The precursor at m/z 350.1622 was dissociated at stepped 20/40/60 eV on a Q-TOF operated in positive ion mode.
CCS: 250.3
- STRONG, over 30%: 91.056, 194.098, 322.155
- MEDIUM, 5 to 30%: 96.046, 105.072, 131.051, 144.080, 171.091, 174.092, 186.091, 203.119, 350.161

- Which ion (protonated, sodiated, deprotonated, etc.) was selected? [M+H]+
- Which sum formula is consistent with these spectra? C19H19N5O2
- Assigned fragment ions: 203.119 C12H15N2O+; 186.091 C12H12NO+; 174.092 C11H12NO+; 105.072 C8H9+; 91.056 C7H7+
- Fingerprint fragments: 91.056 = benzyl/tropylium
- Structure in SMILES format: O=C(Cn1nnc2ccccc21)NC1CC(=O)N(Cc2ccccc2)C1
